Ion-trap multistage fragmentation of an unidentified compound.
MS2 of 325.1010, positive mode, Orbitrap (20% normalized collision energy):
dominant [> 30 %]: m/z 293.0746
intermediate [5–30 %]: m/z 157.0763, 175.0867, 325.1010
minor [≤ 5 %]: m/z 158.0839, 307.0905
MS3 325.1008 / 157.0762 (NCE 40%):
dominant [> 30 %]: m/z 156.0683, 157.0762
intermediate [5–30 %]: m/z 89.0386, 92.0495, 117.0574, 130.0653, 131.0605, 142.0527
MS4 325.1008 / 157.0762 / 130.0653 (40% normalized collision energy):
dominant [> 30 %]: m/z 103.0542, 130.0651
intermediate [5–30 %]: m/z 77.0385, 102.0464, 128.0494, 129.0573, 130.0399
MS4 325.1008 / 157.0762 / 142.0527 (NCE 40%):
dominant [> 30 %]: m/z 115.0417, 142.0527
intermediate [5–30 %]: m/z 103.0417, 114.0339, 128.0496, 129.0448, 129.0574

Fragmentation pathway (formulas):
C18H17N2O2S+, minus C8H8O2S gives C10H9N2+, minus CHN gives C9H8N+
C18H17N2O2S+, minus C8H8O2S gives C10H9N2+, minus CH3 gives C9H6N2+
adduct: [M+H]+
formula: C18H16N2O2S
smiles: COC(=O)c1ccccc1SCc1nc2ccccc2nc1C
name: methyl 2-{[(3-methylquinoxalin-2-yl)methyl]sulfanyl}benzoate
